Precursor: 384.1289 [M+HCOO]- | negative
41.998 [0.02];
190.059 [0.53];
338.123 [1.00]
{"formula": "C15H16F3N5O", "smiles": "Cc1cc(NC(=O)N2CCn3nc(C(F)(F)F)cc3C2)cc(C)n1", "instrument": "Orbitrap ID-X", "collision_energy": "20% (normalized)"}
